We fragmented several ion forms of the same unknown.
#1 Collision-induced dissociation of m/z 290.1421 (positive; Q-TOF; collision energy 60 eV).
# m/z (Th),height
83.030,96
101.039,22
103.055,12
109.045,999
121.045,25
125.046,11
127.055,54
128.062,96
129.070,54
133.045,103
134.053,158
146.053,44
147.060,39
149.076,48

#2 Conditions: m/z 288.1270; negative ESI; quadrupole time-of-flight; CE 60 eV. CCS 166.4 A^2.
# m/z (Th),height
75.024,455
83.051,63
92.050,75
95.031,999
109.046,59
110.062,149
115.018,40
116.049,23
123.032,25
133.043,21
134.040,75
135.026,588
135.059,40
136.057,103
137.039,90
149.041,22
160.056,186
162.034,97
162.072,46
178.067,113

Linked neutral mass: 289.1348 from 290.1421 as [M+H]+, 289.1343 from 288.1270 as [M-H]-
Q: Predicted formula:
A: C14H16FN5O
Q: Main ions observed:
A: from the [M+H]+ precursor, 134.053 C9H7F+, 133.045 C9H6F+, 129.070 C10H9+, 127.055 C10H7+, 109.045 C7H6F+
Q: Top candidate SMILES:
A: O=C(CCc1nn[nH]n1)N1CCCC1c1cccc(F)c1
